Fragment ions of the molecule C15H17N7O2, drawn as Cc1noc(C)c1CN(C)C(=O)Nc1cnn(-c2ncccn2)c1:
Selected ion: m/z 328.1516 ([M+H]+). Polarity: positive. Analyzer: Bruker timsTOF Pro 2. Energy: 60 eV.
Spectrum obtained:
79.030 / 86% C4H3N2+; 90.034 / 3% C6H4N+; 93.045 / 2% C5H5N2+; 105.045 / 21% C6H5N2+; 106.041 / 100%; 108.056 / 4%; 117.045 / 13%; 118.041 / 5% C6H4N3+; 118.053 / 16%; 120.056 / 4% C6H6N3+; 132.056 / 35%; 133.052 / 52% C6H5N4+; 134.035 / 4% C6H4N3O+; 145.051 / 4% C7H5N4+; 160.051 / 4%; 160.063 / 8% C7H6N5+; 161.047 / 46%; 188.057 / 57% C8H6N5O+
